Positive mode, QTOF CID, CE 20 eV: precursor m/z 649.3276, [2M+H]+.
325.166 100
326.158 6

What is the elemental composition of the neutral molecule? C18H20N4O2.
